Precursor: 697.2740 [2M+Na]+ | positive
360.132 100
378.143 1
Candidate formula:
C19H19N3O3
Major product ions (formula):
360.132 C19H19N3NaO3+
Instrument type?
Bruker timsTOF Pro 2
Which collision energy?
stepped 20/40/60 eV
Collision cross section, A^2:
251.5
